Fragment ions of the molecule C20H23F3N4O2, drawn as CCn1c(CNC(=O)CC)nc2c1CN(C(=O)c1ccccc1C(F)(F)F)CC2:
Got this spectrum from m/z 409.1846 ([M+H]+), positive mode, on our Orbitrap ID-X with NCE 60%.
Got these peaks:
major [above 30% of base peak]: 173.0209 [C8H4F3O+]
moderate [5-30%]: 135.0916 [C8H11N2+], 145.0260 [C7H4F3+], 153.0821, 248.0822, 281.0965, 296.1201, 336.1328 [C17H17F3N3O+]
minor [below 5%]: 95.0599 [C5H7N2+], 108.0679 [C6H8N2+], 123.0914 [C7H11N2+], 134.0711 [C7H8N3+], 136.0994 [C8H12N2+], 163.1102 [C9H13N3+], 276.1135, 316.1265
